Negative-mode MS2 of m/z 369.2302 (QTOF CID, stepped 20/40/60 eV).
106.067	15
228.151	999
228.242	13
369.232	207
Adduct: [M-H]-
Neutral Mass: 370.2369
Formula: C21H30N4O2
Fragments: 228.151 C14H18N3-
Smiles: Cc1ccccc1-n1nc(C(C)(C)C)cc1NC(=O)NCC1CCC(O)C1
